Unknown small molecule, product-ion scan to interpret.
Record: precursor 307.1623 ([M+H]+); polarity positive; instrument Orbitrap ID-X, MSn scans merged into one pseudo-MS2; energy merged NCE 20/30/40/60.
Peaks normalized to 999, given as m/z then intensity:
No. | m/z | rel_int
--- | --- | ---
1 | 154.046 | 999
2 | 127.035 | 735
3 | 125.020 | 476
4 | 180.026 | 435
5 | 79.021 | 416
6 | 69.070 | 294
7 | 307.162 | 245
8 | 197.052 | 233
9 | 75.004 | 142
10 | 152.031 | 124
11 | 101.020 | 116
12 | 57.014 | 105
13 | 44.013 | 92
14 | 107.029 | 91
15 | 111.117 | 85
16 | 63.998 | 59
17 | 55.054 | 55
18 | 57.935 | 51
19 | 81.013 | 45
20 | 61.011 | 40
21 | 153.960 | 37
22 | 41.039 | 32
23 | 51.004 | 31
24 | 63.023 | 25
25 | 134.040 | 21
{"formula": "C17H20F2N2O", "smiles": "CC1(C)CCC(NC(=O)c2cc3c(F)cc(F)cc3[nH]2)CC1"}
